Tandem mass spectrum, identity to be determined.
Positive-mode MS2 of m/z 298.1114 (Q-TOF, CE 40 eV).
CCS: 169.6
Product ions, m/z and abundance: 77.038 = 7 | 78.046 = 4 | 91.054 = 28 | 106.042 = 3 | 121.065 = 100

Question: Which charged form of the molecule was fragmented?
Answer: [M+H]+
Question: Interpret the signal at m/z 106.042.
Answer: C7H6O+
Question: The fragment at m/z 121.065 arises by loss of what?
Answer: C6H11NO3S
Question: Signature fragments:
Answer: 91.054 = benzyl/tropylium, 77.038 = phenyl
Question: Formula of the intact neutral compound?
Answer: C14H19NO4S
Question: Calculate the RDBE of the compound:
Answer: 6
Question: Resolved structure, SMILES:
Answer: COc1cccc(CN(C)C(=O)C2CCS(=O)(=O)C2)c1
